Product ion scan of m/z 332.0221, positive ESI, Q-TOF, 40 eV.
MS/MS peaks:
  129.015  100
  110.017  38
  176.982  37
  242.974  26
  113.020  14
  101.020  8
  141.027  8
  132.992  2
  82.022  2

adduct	[M+H]+
neutral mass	331.0138
candidate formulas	C9H10N5O5PS (+2.4 ppm), C9H12Cl2FN3O5 (+3.1 ppm), C10H9F4NO5S (+3.2 ppm), C10H3FN9O2P (+5.1 ppm); 90 CHNOPSFCl formulas within 10 ppm
formula	C10H9F4NO5S
fragments	242.974 C7H3F4O3S+
smiles	CC(NS(=O)(=O)c1c(F)cccc1OC(F)(F)F)C(=O)O
name	2-[2-fluoro-6-(trifluoromethoxy)benzenesulfonamido]propanoic acid
